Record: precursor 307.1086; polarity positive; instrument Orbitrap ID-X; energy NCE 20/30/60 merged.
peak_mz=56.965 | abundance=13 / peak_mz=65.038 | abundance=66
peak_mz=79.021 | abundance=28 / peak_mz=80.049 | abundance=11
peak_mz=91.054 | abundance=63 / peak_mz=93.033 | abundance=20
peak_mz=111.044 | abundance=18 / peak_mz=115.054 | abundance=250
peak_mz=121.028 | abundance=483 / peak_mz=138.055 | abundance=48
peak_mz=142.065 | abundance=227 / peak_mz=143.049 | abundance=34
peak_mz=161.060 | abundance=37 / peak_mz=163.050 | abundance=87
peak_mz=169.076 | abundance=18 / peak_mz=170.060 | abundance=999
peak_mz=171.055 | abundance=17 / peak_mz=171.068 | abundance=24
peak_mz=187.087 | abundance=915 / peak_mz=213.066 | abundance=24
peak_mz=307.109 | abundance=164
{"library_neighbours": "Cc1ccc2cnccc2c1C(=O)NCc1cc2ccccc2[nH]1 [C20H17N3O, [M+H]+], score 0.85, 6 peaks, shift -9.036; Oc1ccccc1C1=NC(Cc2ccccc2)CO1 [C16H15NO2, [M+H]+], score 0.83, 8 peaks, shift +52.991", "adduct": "[M+H]+", "neutral_mass": "306.1004", "formula": "C18H14N2O3", "class": "Naphthalenes / Naphthols and derivatives", "smiles": "O=C(NN=Cc1c(O)ccc2ccccc12)c1ccccc1O", "name": "HNASH"}
